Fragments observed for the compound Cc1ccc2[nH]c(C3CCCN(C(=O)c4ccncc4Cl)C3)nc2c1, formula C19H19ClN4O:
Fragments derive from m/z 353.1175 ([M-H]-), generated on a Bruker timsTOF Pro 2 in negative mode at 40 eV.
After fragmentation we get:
```text
[111.996,7] [C5H3ClN-]
[131.061,26] [C8H7N2-]
[144.069,9] [C9H8N2-]
[145.077,34] [C9H9N2-]
[157.077,17] [C10H9N2-]
[181.077,4] [C12H9N2-]
[183.093,7] [C12H11N2-]
[184.088,5] [C11H10N3-]
[185.108,12] [C12H13N2-]
[197.109,9] [C13H13N2-]
[212.120,41] [C13H14N3-]
[240.114,25] [C14H14N3O-]
[289.145,6] [C18H17N4-]
[290.131,10] [C18H16N3O-]
[325.123,7] [C18H18ClN4-]
[353.119,100] [C19H18ClN4O-]
```
CCS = 181.7
